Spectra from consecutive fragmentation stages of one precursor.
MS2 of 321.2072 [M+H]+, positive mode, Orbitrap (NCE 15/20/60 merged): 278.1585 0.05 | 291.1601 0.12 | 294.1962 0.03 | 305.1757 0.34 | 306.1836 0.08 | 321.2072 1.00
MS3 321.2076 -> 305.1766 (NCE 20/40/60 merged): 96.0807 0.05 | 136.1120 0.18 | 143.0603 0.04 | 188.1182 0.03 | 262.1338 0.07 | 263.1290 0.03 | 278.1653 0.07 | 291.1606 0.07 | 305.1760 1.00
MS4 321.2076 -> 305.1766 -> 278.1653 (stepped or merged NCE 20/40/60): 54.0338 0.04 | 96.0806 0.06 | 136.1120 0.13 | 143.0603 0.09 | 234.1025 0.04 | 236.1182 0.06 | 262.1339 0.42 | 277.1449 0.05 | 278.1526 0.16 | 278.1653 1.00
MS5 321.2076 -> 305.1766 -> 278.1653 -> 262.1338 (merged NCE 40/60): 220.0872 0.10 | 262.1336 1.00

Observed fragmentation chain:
C20H25N4+ -(CH4)-> C19H21N4+ -(CHN)-> C18H20N3+ -(CH4)-> C17H16N3+
FORMULA	C20H24N4
SMILES	CC(C)(C)c1cc(N2CCCC2)n2ncc(-c3ccccc3)c2n1
